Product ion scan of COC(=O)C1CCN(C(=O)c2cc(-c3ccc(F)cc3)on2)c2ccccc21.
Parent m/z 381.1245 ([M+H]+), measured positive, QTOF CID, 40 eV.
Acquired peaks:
minor (≤ 5 %): 128.050 / 169.077 / 170.085 / 182.061 / 275.099 [C18H12FN2+]
moderate (5–30 %): 95.030 [C6H4F+] / 132.081 / 183.056 / 197.072 / 198.079 [C12H10N2O+] / 199.051 [C11H7N2O2+] / 218.082 / 265.078 [C16H10FN2O+] / 293.109 [C18H14FN2O+] / 303.094 [C19H12FN2O+] / 321.104 [C19H14FN2O2+]
major (> 30 %): 123.025 / 130.066 / 158.061 / 190.031 [C10H5FNO2+]
CCS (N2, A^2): 186.3
